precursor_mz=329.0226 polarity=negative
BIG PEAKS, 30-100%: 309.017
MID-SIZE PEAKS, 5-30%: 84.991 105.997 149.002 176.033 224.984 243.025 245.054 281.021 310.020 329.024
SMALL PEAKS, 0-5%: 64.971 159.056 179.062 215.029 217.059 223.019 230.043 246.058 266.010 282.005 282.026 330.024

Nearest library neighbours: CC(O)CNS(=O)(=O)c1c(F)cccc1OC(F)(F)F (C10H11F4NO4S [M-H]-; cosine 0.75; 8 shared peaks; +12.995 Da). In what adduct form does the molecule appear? [M-H]-. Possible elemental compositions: C10H10F4N2O4S (+0.4 ppm), C12H11FN2O6S (-7.0 ppm), C16H8F2N2O2S (+7.3 ppm), C7H14F3O9P (-8.7 ppm); 117 CHNOPSFCl formulas within 10 ppm. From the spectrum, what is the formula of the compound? C10H10F4N2O4S. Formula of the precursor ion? C10H9F4N2O4S-. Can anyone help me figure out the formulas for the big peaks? 309.017 C10H8F3N2O4S-; 281.021 C9H8F3N2O3S-; 243.025 C9H8FN2O3S-; 149.002 C3H5N2O3S-; 84.991 CF3O-. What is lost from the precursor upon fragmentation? FH (hydrogen fluoride) to 309.017. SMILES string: CC(NS(=O)(=O)c1c(F)cccc1OC(F)(F)F)C(N)=O. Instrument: Bruker timsTOF Pro 2. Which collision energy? 20 eV. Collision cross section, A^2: 157.8.
